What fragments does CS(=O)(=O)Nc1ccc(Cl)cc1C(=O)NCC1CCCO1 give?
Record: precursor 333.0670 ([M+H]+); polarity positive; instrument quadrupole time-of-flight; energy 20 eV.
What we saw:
333.0677:1000
254.0822:627
231.9834:604
170.0250:348
102.0922:326
85.0657:103
315.0574:86
171.0323:43
249.0106:42
184.0406:38
